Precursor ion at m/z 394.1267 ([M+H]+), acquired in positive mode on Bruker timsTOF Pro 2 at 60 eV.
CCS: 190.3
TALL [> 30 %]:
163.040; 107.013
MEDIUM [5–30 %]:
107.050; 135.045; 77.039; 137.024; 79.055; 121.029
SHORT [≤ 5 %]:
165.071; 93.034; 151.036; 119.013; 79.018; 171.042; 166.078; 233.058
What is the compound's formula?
C20H18F3NO4
Report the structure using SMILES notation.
C1COC(c2ccc(C(F)(F)F)cc2)CN1C(=O)c1cccc2c1OCCO2
What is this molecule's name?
4-(2,3-dihydro-1,4-benzodioxine-5-carbonyl)-2-[4-(trifluoromethyl)phenyl]morpholine
